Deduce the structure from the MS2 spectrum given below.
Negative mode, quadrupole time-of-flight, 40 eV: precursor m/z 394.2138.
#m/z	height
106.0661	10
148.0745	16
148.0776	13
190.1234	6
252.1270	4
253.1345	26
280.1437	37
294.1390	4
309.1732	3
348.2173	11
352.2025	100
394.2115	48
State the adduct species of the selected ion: [M-H]-. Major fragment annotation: 352.2025 C21H26N3O2-; 294.1390 C18H18N2O2-; 280.1437 C17H18N3O-; 253.1345 C16H17N2O-; 252.1270 C16H16N2O-; 190.1234 C12H16NO-; 148.0776 C9H10NO-; 106.0661 C7H8N-. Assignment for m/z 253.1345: C16H17N2O-. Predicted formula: C23H29N3O3. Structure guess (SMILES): C(=O)(NCc1cccc(CN2CCOC(C)C2)c1)c1ccc(C)c(NC(C)=O)c1. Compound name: 3-acetamido-4-methyl-N-({3-[(2-methylmorpholin-4-yl)methyl]phenyl}methyl)benzamide.
